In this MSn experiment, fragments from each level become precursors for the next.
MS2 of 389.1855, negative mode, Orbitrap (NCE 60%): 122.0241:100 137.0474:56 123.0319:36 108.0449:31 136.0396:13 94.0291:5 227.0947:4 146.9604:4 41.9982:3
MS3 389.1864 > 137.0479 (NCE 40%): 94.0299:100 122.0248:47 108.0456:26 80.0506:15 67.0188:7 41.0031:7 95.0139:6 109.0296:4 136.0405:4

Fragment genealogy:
C24H25N2O3- -(C17H18NO)-> C7H7NO2-
State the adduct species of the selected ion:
[M-H]-
Determine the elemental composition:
C24H26N2O3
Give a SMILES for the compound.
Cc1ccc(COc2cn(CC(=O)NCCc3ccccc3)c(C)cc2=O)cc1
